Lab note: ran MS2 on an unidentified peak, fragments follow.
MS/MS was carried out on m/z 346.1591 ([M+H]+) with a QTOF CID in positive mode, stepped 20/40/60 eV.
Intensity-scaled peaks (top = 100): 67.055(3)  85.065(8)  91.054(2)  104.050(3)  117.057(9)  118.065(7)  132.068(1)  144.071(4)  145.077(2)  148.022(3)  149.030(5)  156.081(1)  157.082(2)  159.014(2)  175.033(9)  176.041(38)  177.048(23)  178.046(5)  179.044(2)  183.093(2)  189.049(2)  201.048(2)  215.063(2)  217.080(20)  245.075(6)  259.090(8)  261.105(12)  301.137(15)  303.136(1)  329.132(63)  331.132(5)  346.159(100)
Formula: C18H23N3O2S
Smiles: CCC(Sc1ncc(-c2ccccc2)n1CC1CCCO1)C(N)=O
